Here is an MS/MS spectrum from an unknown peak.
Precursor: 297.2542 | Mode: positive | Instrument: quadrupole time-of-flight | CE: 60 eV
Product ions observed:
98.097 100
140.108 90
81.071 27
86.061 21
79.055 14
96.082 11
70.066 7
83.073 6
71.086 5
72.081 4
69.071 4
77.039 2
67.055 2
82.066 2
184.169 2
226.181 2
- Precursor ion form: [M+H]+
- what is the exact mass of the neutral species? 296.2464
- What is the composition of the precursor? C17H33N2O2+
- Give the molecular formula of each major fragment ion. 140.108 C8H14NO+; 98.097 C6H12N+; 86.061 C4H8NO+; 81.071 C6H9+; 79.055 C6H7+
- formula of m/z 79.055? C6H7+
- m/z 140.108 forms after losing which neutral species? C9H19NO
- Write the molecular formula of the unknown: C17H32N2O2
- Hydrogen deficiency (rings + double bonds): 3
- Which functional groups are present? amide, tertiary amine, piperazine
- Output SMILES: CC(=O)N1CCN(CCCCC2CCOCC2)C(C)(C)C1
